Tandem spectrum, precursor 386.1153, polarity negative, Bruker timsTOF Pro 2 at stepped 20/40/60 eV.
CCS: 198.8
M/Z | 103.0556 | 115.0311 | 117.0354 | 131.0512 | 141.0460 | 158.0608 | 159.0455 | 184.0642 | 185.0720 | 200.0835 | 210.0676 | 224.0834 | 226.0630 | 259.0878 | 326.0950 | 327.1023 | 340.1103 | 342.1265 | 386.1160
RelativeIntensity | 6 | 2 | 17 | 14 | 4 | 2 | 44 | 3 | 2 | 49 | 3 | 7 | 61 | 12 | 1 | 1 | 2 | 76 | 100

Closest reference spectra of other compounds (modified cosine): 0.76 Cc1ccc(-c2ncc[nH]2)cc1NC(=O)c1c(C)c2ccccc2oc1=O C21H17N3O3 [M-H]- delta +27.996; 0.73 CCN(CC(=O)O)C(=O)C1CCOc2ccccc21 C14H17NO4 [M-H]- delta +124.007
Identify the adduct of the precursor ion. [M-H]-
Neutral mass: 387.1219
What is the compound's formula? C22H17N3O4
What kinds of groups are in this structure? amide; benzene ring; pyrimidine
Top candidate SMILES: Cc1cc(=O)[nH]c(-c2cccc(NC(=O)c3c(C)c4ccccc4oc3=O)c2)n1
Chemical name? 4-methyl-N-[3-(4-methyl-6-oxo-1,6-dihydropyrimidin-2-yl)phenyl]-2-oxo-2H-chromene-3-carboxamide
